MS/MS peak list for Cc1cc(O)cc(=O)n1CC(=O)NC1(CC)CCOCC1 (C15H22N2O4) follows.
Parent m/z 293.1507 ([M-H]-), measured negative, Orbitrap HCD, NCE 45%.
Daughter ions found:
Major | 94.066 [C6H8N-] 96.045 [C5H6NO-] 124.040 [C6H6NO2-] 136.040 [C7H6NO2-] 138.055 [C7H8NO2-] 164.035 [C8H6NO3-] 293.150 [C15H21N2O4-]
Moderate | 41.998 [CNO-] 81.034 [C5H5O-] 92.050 [C6H6N-] 120.045 [C7H6NO-] 225.160 [C12H21N2O2-]
